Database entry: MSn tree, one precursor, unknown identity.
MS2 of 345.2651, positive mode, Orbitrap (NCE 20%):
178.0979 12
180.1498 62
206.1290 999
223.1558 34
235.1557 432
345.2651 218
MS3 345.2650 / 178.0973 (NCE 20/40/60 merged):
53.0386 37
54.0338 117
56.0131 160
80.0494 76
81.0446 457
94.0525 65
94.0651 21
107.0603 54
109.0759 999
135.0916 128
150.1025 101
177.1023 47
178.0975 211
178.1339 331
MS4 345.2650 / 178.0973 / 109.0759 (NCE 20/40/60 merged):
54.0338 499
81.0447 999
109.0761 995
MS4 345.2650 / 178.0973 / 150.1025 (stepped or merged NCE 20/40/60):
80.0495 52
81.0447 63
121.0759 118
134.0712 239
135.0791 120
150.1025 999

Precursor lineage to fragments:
C20H33N4O+, minus C11H21N gives C9H12N3O+, minus C3H3NO gives C6H9N2+
C20H33N4O+, minus C11H21N gives C9H12N3O+, minus CO gives C8H12N3+
1. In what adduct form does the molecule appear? [M+H]+
2. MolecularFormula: C20H32N4O
3. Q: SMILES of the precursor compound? CCn1cc(C2CCN(C(=O)NCCC3=CCCCCC3)CC2)cn1
